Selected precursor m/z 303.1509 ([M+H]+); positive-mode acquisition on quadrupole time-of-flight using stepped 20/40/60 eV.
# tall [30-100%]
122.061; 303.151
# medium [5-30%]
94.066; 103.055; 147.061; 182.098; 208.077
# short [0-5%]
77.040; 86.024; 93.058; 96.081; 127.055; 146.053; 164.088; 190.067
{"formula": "C17H19FN2O2", "smiles": "[nH]1c(C)cc(C)c1C(=O)N1CC(O)CC1c1cccc(F)c1", "name": "1-(3,5-dimethyl-1H-pyrrole-2-carbonyl)-5-(3-fluorophenyl)pyrrolidin-3-ol"}
